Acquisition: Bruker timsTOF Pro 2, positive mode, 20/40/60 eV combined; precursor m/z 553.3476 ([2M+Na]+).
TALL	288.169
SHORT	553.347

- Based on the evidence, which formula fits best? C14H23N3O2
- Note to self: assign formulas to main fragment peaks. 288.169 C14H23N3NaO2+
